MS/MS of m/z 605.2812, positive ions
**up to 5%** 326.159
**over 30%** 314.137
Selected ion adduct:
[2M+Na]+
Assigned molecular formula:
C16H21NO4
Write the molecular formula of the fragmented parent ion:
C32H42N2NaO8+
Identify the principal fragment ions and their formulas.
314.137 C16H21NNaO4+
Which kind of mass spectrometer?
Bruker timsTOF Pro 2
Collision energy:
40 eV
CCS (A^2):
244.4
